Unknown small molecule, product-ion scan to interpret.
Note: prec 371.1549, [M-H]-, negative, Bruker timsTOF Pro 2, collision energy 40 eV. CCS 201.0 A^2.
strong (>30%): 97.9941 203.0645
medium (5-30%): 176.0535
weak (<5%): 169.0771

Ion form [M-H]-; neutral M computed as 371.1549 + 1.0073 = 372.1622.
Elemental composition C19H24N4O2S (+0.5 ppm, RDBE 10), picked from 82 formulas within 10 ppm.
Main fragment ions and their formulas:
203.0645 C11H11N2S-, loss of C8H12N2O2
176.0535 C10H10NS-, loss of C9H13N3O2
97.9941 C3H2N2S-, loss of C16H21N2O2
These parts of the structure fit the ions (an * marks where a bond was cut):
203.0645 *Nc1ncc(Cc2cccc(C)c2)s1
176.0535 *c1cccc(Cc2cnc(*)s2)c1
97.9941 *Nc1ncc(*)s1
Record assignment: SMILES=c1(Cc2cnc(NC(=O)CN3CCCC3C(=O)NC)s2)cccc(C)c1; formula=C19H24N4O2S
